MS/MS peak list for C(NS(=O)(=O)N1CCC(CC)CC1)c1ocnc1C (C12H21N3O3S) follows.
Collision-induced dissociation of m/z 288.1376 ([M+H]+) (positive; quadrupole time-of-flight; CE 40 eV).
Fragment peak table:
83.061;76 97.053;113 111.056;128 114.129;318 175.018;1000
CCS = 169.8
